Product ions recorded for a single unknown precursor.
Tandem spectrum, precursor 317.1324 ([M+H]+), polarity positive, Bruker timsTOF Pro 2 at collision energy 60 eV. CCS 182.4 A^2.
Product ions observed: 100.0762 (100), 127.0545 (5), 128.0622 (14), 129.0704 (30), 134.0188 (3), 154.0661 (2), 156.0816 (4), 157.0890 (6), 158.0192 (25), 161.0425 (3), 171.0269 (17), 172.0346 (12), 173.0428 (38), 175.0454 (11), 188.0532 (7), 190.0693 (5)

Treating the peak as [M+H]+ leaves a neutral of 317.1324 - 1.0073 = 316.1251 Da.
Even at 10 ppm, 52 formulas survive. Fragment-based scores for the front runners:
C8H22FN6O2PS +1.5 ppm, 96%
C11H19F3N2O5 +1.6 ppm, 77%
C17H20N2O2S +1.8 ppm, 100%
C10H17FN8OS +6.7 ppm, 100%
Parsimony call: C17H20N2O2S (+1.8 ppm, RDBE 9) beats C10H17FN8OS, which covers the fragments equally but needs more heteroatom kinds.
Consistent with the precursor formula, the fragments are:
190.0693 C11H12NS+, loss of C6H9NO2
188.0532 C11H10NS+, loss of C6H11NO2
175.0454 C10H9NS+, loss of C7H12NO2
173.0428 C11H9S+, loss of C6H12N2O2
172.0346 C11H8S+, loss of C6H13N2O2
171.0269 C11H7S+, loss of C6H14N2O2
161.0425 C10H9S+, loss of C7H12N2O2
158.0192 C10H6S+, loss of C7H15N2O2
100.0762 C5H10NO+, loss of C12H11NOS
Pieces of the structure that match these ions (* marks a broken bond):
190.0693 *Nc1cccc(-c2sccc2C)c1
188.0532 *Nc1cccc(-c2sccc2C)c1
175.0454 *Nc1cccc(-c2sccc2*)c1
173.0428 *c1cccc(-c2sccc2C)c1
Spectrum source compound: c1cc(NC(=O)CCCC(=O)NC)cc(-c2sccc2C)c1, C17H20N2O2S.
